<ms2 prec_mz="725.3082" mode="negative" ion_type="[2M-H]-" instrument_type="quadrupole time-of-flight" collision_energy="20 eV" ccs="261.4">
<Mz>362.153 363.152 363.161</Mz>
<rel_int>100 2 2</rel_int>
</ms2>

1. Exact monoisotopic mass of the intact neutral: 363.1583
2. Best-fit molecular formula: C21H21N3O3
